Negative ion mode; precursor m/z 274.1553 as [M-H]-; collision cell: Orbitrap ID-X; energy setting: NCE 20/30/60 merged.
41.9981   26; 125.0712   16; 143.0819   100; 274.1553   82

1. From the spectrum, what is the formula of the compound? C15H21N3O2
2. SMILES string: O=C(CC1CNCC1O)NCc1cncc2c1CCC2
